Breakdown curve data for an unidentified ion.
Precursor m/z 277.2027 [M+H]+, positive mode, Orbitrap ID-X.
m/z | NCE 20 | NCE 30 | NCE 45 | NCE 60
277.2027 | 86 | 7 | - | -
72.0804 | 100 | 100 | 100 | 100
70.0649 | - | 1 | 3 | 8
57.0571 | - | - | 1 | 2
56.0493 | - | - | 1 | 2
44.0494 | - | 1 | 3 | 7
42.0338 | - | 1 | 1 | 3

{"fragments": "72.0804 C4H10N+", "formula": "C15H24N4O", "smiles": "CN(C)CCn1ccc(NC(=O)C2CC23CCCC3)n1"}
